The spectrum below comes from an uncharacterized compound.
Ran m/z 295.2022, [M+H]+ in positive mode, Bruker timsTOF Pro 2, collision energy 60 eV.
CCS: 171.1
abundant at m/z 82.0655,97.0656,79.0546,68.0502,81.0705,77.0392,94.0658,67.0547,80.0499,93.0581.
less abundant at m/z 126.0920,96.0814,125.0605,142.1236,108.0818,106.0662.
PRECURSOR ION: C16H27N2O3+
FORMULA: C16H26N2O3
GROUPS: amide, secondary amine, morpholine, pyrrolidine
SMILES: O=C(N1CCOC2(CCCC2)C1)C12CNCC1CCOC2
NAME: rac-9-[(3aR,7aR)-octahydropyrano[3,4-c]pyrrole-3a-carbonyl]-6-oxa-9-azaspiro[4.5]decane
